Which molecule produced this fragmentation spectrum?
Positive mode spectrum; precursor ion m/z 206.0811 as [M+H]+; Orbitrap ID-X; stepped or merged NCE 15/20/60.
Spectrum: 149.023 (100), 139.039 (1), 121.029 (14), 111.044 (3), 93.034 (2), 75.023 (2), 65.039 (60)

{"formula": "C11H11NO3", "smiles": "O=C(O)c1cccc(C(=O)NC2CC2)c1", "name": "3-(cyclopropylcarbamoyl)benzoic acid"}
